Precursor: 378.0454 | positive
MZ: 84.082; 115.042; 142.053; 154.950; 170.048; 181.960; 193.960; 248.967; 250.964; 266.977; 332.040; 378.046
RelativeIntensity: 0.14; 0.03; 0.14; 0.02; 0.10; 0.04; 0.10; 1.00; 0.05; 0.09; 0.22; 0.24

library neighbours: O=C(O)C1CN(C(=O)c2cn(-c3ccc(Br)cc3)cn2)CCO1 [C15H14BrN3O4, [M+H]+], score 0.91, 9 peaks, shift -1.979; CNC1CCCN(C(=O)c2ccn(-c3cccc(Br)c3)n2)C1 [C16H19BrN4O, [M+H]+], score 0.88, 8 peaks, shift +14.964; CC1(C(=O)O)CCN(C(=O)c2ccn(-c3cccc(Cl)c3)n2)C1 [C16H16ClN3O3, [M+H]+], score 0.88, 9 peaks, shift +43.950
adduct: [M+H]+
formula: C16H16BrN3O3
fragments: 332.040 C15H15BrN3O+; 248.967 C10H6BrN2O+; 84.082 C5H10N+
neutral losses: CH2O2 (formic acid (or H2O + CO)) to 332.040
smiles: O=C(O)C1CCCCN1C(=O)c1cn(-c2ccc(Br)cc2)cn1
instrument: Bruker timsTOF Pro 2
collision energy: 20/40/60 eV combined
ccs: 185.3
